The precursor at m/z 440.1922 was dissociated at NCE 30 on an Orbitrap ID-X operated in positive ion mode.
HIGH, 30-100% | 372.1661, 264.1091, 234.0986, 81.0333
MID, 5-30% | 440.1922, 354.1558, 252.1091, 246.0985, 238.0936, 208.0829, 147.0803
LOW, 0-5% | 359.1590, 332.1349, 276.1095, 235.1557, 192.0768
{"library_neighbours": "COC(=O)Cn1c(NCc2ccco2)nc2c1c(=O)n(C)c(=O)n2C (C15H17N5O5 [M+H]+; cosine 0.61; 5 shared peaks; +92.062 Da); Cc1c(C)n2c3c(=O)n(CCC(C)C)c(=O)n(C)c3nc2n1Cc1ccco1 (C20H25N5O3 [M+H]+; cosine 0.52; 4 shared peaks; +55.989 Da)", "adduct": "[M+H]+", "neutral_mass": "439.1856", "formula": "C22H25N5O5", "smiles": "Cc1ccccc1OCC(O)Cn1c(NCc2ccco2)nc2c1c(=O)n(C)c(=O)n2C"}
